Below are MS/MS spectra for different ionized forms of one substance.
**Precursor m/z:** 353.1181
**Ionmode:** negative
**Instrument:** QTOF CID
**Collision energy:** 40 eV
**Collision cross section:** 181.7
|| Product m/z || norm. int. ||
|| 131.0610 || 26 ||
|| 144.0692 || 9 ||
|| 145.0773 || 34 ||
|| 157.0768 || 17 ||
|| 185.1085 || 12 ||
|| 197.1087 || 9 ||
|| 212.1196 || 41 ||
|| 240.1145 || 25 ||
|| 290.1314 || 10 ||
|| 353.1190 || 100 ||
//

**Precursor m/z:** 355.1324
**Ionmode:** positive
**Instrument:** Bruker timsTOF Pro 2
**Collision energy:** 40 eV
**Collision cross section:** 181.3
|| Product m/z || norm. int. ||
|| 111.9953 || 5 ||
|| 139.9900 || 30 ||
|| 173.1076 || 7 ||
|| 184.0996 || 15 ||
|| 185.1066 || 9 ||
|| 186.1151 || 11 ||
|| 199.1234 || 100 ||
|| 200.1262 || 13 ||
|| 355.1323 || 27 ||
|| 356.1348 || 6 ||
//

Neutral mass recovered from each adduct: 354.1254 from 353.1181 as [M-H]-, 354.1251 from 355.1324 as [M+H]+.
FORMULA: C19H19ClN4O
FRAGMENTS: from the [M+H]+ precursor, 199.1234 C13H15N2+; 186.1151 C12H14N2+; 185.1066 C12H13N2+; 184.0996 C12H12N2+; 139.9900 C6H3ClNO+
SMILES: Cc1ccc2[nH]c(C3CCCN(C(=O)c4ccncc4Cl)C3)nc2c1
